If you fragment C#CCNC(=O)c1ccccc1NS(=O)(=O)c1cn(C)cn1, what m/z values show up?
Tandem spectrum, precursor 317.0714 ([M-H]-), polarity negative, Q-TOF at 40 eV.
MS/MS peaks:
# +++, above 30% of base peak
81.0462 [C4H5N2-]; 145.0077 [C4H5N2O2S-]; 145.0405 [C8H5N2O-]; 171.0564 [C10H7N2O-]; 183.0444
# ++, 5-30%
63.9623 [O2S-]; 80.0376 [C4H4N2-]; 96.0329; 173.0717; 198.0670; 236.0500 [C10H10N3O2S-]
# +, below 5%
116.0507 [C8H6N-]; 144.0438; 261.0436 [C11H9N4O2S-]; 262.0282 [C11H8N3O3S-]
